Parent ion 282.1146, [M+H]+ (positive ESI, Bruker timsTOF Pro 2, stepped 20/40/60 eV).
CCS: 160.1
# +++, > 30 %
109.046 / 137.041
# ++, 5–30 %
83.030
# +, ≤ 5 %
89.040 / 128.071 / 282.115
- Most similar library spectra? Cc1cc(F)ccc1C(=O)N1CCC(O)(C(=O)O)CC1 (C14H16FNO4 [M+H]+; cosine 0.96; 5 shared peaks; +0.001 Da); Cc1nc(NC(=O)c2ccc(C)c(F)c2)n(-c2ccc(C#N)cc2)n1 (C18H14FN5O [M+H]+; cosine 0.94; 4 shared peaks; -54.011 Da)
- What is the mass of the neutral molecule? 281.1063
- Possible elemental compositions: C14H16FNO4 (+3.5 ppm), C14H19NO3S (-4.4 ppm), C7H19N7OS2 (-6.9 ppm); 25 CHNOPSFCl formulas within 10 ppm
- From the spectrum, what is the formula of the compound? C14H16FNO4
- Formula, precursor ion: C14H17FNO4+
- Identify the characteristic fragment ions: 109.046 = fluorobenzyl
- Write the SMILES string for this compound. Cc1ccc(F)cc1C(=O)N1CCOC(CC(=O)O)C1
- Any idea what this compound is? 2-[4-(5-fluoro-2-methylbenzoyl)morpholin-2-yl]acetic acid
